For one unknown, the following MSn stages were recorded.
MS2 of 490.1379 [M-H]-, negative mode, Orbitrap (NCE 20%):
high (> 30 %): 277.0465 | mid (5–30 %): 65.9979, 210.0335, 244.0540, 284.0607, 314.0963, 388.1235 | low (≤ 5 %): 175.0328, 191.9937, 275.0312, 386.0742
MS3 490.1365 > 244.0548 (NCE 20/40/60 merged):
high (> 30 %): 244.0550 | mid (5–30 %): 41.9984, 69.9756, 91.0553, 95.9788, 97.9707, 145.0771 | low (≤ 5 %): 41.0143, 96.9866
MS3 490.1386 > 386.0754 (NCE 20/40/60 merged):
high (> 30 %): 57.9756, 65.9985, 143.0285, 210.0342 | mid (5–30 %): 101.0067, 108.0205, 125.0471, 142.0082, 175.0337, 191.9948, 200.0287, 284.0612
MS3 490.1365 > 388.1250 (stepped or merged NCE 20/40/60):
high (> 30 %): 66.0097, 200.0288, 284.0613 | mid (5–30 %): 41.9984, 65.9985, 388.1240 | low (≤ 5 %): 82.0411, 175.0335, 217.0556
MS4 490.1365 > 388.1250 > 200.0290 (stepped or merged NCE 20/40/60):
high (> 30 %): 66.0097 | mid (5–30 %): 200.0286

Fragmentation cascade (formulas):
C25H24N5O2S2- -(C13H14N2OS)-> C12H10N3OS-
C25H24N5O2S2- -(C8H8)-> C17H16N5O2S2-
Top-ranked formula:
C25H25N5O2S2
Connectivity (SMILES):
CCC(Sc1nc(=O)cc(N)n1CCc1ccccc1)C(=O)Nc1nc(-c2ccccc2)cs1
